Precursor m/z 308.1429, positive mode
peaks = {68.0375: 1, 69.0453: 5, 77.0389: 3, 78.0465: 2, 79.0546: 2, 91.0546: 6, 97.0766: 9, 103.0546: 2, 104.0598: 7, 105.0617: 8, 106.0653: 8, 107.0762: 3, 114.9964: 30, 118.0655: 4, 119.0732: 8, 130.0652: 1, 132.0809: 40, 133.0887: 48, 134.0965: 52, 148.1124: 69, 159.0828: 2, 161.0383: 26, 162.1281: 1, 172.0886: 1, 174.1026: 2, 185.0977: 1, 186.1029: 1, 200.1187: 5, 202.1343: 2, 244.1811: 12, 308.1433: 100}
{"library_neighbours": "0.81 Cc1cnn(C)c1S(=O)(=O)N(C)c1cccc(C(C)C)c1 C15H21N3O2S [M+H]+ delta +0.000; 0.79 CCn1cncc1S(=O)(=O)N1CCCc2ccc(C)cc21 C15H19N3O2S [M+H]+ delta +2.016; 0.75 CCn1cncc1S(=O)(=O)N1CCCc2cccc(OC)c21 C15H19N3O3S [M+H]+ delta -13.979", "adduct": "[M+H]+", "neutral_mass": "307.1354", "formula": "C15H21N3O2S", "fragments": "148.1124 C10H14N+, 134.0965 C9H12N+, 133.0887 C9H11N+, 132.0809 C9H10N+, 114.9964 C3H3N2OS+, 106.0653 C7H8N+, 97.0766 C5H9N2+, 91.0546 C7H7+", "diagnostic_ions": "91.0546 = benzyl/tropylium, 77.0389 = phenyl", "rdbe": "7", "smiles": "CCn1nccc1S(=O)(=O)N(C)c1ccc(C(C)C)cc1", "instrument": "Bruker timsTOF Pro 2", "collision_energy": "20/40/60 eV combined", "ccs": "171.9"}
